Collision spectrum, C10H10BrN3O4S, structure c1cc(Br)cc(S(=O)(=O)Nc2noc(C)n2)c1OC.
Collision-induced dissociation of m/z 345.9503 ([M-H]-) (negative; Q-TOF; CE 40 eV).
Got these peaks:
288.929 5
248.923 7
248.920 3
184.961 26
154.951 26
78.920 100
